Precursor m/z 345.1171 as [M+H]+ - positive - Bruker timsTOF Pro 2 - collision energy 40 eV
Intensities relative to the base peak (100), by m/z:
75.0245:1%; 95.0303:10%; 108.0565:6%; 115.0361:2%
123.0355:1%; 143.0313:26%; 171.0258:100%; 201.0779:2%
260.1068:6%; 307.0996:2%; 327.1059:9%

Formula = C17H14F2N4O2
Smiles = Cn1cnnc1-c1ccccc1NC(=O)c1cccc(OC(F)F)c1
